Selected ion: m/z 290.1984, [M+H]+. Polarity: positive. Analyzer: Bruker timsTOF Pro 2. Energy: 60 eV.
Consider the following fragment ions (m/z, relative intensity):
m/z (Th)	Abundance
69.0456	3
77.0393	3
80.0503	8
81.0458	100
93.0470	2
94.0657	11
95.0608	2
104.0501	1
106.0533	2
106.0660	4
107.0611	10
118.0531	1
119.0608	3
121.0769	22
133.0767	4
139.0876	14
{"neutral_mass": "289.1903", "fragments": "139.0876 C7H11N2O+; 121.0769 C7H9N2+; 81.0458 C4H5N2+", "formula": "C15H23N5O", "smiles": "CC(C)n1cc(C2CN(Cc3cnc[nH]3)CC2CO)cn1"}
